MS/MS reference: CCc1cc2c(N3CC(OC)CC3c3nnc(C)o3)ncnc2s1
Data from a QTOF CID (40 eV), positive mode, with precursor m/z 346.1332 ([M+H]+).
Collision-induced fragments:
163.0336=66 164.0416=89 165.0471=48
179.0284=117 179.0537=48 191.0153=173
192.0602=133 193.0667=68 194.0517=162
204.0602=776 206.0391=1000 209.0756=41
215.0531=122 221.0626=494 230.0754=892
232.0890=72 236.0859=722 262.1016=711
305.1075=74 346.1340=214
